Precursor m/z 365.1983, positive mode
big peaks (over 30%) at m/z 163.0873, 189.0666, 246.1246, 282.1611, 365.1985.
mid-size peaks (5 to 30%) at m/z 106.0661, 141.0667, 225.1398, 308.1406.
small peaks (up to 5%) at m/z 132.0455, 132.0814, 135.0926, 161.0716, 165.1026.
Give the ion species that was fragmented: [M+H]+. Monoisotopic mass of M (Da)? 364.1899. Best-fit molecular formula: C21H24N4O2. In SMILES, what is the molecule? O=C(CNC(=O)NC1CC1)Nc1ccccc1CN1CCc2ccccc21. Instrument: Bruker timsTOF Pro 2. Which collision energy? 20 eV. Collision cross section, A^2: 187.1.
